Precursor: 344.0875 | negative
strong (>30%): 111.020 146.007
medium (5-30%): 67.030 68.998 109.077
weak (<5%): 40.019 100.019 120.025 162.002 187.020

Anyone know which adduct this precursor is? [M-H]-. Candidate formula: C17H16FN3O2S. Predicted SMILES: N#Cc1ccc(F)c(CSc2nc(O)cc(=O)n2C2CCCC2)c1. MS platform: Orbitrap ID-X. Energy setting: NCE 60.
